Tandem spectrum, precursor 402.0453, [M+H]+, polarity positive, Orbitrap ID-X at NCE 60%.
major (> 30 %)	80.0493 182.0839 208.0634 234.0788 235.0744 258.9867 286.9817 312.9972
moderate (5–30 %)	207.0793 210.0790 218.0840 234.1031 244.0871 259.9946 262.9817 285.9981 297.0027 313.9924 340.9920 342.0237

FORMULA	C18H16BrN3O3
SMILES	O(C)C(=O)CCC1N=C(c2ccccn2)c2cc(Br)ccc2NC1=O
